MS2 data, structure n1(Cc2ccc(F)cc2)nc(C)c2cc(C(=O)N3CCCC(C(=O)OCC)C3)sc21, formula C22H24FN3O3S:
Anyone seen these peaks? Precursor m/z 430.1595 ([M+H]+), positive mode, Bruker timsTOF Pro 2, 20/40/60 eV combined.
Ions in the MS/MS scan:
# minor (≤ 5 %)
156.1027 [C8H14NO2+]
# intermediate (5–30 %)
184.0976 [C9H14NO3+]; 275.0465; 430.1605 [C22H25FN3O3S+]
# dominant (> 30 %)
109.0456 [C7H6F+]; 273.0496 [C14H10FN2OS+]
